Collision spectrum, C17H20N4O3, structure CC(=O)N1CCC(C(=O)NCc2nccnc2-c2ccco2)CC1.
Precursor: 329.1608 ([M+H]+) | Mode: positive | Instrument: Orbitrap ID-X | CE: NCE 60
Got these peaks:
peak_mz	Abundance
55.0539	5
56.0492	9
72.0440	6
84.0804	84
94.0648	4
104.0492	6
112.0754	100
126.0911	13
131.0602	33
159.0552	37
